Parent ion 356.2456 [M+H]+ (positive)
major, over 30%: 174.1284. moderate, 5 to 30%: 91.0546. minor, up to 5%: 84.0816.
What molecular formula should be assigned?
C20H29N5O
Assign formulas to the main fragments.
174.1284 C12H16N+, 91.0546 C7H7+
Write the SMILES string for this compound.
CC(C)c1nncn1CCNC(=O)C1CCCCN1Cc1ccccc1
MS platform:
Bruker timsTOF Pro 2
Collision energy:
40 eV
CCS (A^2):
184.2
